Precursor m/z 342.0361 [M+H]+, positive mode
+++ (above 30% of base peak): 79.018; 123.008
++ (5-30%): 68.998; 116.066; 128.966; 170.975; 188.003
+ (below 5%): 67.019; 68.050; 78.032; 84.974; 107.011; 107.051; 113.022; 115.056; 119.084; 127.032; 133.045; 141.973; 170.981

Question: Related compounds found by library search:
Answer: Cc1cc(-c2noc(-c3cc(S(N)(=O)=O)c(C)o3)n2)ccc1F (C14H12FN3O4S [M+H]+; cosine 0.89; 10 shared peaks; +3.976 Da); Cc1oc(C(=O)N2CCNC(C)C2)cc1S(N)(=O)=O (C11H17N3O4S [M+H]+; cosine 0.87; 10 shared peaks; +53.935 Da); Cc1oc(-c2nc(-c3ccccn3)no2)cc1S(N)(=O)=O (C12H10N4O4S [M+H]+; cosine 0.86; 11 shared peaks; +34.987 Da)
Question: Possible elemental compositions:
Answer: C15H7N3O7 (+1.2 ppm), C13H9F2N3O4S (+1.9 ppm), C12H11N3O7S (-8.6 ppm); 112 CHNOPSFCl formulas within 10 ppm
Question: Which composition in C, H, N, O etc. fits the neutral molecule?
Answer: C13H9F2N3O4S
Question: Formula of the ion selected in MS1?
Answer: C13H10F2N3O4S+
Question: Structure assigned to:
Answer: 5-[3-(3,4-difluorophenyl)-1,2,4-oxadiazol-5-yl]-2-methylfuran-3-sulfonamide
Question: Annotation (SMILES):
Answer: Cc1oc(-c2nc(-c3ccc(F)c(F)c3)no2)cc1S(N)(=O)=O
Question: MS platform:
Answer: Bruker timsTOF Pro 2
Question: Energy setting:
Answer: 60 eV
Question: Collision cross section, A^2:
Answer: 177.6
